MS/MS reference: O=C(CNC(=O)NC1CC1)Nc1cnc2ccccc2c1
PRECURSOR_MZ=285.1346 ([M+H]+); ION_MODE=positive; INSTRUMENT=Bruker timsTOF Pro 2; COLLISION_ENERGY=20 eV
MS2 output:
113.071		4 (C5H9N2O+)
141.066		10 (C6H9N2O2+)
145.077		72 (C9H9N2+)
157.077		2 (C10H9N2+)
202.098		100 (C11H12N3O+)
228.077		15 (C12H10N3O2+)
285.135		20 (C15H17N4O2+)
Collision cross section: 170.2
